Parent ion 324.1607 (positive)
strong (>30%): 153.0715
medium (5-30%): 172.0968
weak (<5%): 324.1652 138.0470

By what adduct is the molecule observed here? [M+H]+. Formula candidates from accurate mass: C17H22FNO4 (+0.4 ppm), C20H21NO3 (+4.0 ppm), C10H19F2N7O3 (+5.2 ppm), C10H25N7OS2 (-8.6 ppm); 30 CHNOPSFCl formulas within 10 ppm. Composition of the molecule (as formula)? C17H22FNO4. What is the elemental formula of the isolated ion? C17H23FNO4+. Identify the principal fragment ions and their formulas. 172.0968 C8H14NO3+; 153.0715 C9H10FO+. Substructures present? carboxylic acid; amide; methoxy; benzene ring; aryl fluoride. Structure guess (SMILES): COc1ccc(F)cc1C(C)NC(=O)C1CCC(C(=O)O)CC1. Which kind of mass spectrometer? Bruker timsTOF Pro 2. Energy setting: 20 eV. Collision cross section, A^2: 179.1.
